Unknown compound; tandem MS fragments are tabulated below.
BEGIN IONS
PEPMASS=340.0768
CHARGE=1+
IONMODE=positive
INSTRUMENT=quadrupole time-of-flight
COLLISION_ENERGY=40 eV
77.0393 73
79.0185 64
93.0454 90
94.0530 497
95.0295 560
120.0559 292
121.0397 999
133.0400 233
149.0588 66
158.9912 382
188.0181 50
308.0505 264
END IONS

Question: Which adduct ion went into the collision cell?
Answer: [M+H]+
Question: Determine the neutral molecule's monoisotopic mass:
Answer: 339.0689
Question: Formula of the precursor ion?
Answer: C14H15FN3O4S+
Question: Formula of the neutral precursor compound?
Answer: C14H14FN3O4S
Question: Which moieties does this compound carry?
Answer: ester, methoxy, sulfonamide, benzene ring, pyrazole, aryl fluoride
Question: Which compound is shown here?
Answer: methyl 3-[1-(3-fluorobenzenesulfonyl)azetidin-3-yl]-1H-pyrazole-5-carboxylate
Question: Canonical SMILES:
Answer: COC(=O)c1cc(C2CN(S(=O)(=O)c3cccc(F)c3)C2)n[nH]1
